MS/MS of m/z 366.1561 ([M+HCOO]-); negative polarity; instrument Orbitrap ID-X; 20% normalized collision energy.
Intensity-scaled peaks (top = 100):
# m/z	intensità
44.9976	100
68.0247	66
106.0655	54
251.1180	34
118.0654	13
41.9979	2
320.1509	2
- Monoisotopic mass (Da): 321.1590
- Substructure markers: 41.9979 = cyanate
- What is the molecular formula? C18H19N5O
- Molecular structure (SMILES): Cc1cccc(NC(=O)NC(Cn2nccn2)c2ccccc2)c1
